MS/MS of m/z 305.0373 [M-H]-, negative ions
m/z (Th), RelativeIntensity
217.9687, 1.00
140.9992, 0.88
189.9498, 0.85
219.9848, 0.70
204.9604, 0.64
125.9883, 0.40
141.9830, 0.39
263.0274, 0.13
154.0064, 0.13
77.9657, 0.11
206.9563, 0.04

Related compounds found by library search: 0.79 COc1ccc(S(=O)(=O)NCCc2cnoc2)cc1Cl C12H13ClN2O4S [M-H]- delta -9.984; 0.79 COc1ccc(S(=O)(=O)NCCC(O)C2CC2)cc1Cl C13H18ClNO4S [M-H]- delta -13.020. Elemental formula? C11H15ClN2O4S. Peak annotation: 263.0274 C9H12ClN2O3S-; 219.9848 C7H7ClNO3S-; 217.9687 C7H5ClNO3S-; 189.9498 C6H3ClO3S-; 77.9657 NO2S-. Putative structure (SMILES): O=C(C)NCCNS(=O)(=O)c1ccc(OC)c(Cl)c1. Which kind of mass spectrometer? Bruker timsTOF Pro 2. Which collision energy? 40 eV. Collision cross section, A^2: 170.2.
